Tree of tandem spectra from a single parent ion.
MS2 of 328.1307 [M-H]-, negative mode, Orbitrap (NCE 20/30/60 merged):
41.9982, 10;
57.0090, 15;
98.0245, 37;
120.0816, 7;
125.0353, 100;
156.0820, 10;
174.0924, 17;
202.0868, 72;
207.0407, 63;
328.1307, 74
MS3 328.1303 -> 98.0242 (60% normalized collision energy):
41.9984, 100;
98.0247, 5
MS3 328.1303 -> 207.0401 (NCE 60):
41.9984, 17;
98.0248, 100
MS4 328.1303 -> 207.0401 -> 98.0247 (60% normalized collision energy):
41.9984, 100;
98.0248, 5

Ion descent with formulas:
C17H18N3O4- -(C13H14N2O2)-> C4H4NO2-
C17H18N3O4- -(C8H11N)-> C9H7N2O4- -(C5H3NO2)-> C4H4NO2-
Formula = C17H19N3O4
Smiles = Cc1ccc(NC(=O)CCC(=O)NNC(=O)c2ccco2)c(C)c1
Name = N-(2,4-dimethylphenyl)-4-[2-(2-furoyl)hydrazino]-4-oxobutanamide
